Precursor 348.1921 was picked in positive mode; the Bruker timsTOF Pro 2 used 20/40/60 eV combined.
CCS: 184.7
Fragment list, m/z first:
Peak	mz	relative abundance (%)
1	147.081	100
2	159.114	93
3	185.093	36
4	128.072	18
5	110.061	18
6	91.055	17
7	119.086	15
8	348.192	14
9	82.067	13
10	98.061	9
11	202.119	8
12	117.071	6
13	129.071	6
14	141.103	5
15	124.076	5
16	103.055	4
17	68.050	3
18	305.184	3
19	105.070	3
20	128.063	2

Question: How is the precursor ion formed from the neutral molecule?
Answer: [M+H]+
Question: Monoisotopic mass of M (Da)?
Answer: 347.1845
Question: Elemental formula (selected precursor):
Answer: C18H26N3O4+
Question: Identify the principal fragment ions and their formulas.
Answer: 185.093 C8H13N2O3+; 159.114 C7H15N2O2+; 147.081 C10H11O+
Question: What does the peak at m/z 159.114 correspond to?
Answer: C7H15N2O2+
Question: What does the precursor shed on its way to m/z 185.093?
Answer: C10H13NO
Question: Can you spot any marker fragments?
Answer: 91.055 = benzyl/tropylium
Question: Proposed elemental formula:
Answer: C18H25N3O4
Question: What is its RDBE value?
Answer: 8
Question: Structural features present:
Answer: amide, alcohol, urea, benzene ring, pyrrolidine
Question: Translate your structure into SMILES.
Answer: c1c(CNC(=O)N2CC(O)C(CC(=O)NC)C2)ccc2c1CCOC2
